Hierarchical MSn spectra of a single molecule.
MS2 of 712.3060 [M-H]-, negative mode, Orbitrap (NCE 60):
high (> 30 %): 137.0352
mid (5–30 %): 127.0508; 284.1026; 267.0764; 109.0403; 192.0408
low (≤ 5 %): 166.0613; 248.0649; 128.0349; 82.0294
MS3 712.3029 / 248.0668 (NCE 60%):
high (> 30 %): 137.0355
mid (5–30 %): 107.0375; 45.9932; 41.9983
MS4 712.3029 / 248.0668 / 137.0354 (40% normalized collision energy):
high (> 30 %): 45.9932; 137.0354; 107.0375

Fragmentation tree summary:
C32H42N9O10-, minus C21H32N6O6 gives C11H10N3O4-, minus C5H5NO2 gives C6H5N2O2-
- Which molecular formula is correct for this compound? C32H43N9O10
- SMILES: CC(=O)NC(CCCN=C(N)N)C(=O)NC(CCC(=O)O)C(=O)NC(C(=O)NC(Cc1ccccc1)C(=O)Nc1ccc([N+](=O)[O-])cc1)C(C)O
- What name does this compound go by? RETF
